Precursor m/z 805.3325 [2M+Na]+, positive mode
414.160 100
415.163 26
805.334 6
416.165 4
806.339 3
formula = C20H23F2N3O3
instrument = Bruker timsTOF Pro 2
collision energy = 20 eV
ccs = 275.2
